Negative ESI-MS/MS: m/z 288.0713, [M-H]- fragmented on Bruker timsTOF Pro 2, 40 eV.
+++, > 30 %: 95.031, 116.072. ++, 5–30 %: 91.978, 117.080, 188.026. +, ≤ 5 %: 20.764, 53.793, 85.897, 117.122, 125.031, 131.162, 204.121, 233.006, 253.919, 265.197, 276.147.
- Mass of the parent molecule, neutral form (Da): 289.0784
- Precursor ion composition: C12H15FNO4S-
- Exercise: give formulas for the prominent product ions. 117.080 C5H11NO2-; 116.072 C5H10NO2-; 95.031 C6H4F-
- The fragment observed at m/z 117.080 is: C5H11NO2-
- Loss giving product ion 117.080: C7H4FO2S
- Provide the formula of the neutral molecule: C12H16FNO4S
- Unsaturation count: 5
- Predicted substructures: carboxylic acid; sulfonamide; benzene ring; aryl fluoride
- In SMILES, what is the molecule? CC(C)C(NS(=O)(=O)Cc1ccc(F)cc1)C(=O)O
